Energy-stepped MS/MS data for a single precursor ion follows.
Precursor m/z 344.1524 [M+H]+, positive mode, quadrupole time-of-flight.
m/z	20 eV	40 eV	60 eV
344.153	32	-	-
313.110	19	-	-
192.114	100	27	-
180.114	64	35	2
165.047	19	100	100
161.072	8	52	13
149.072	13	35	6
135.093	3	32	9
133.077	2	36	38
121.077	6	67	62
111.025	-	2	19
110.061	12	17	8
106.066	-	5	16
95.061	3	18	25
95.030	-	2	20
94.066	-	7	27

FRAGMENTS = 313.110 C16H14FN4O2+; 165.047 C8H6FN2O+; 106.066 C7H8N+; 94.066 C6H8N+
FORMULA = C17H18FN5O2
SMILES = CN1C(=O)CC(CNc2nc3cc(F)ccc3o2)C1c1cnn(C)c1
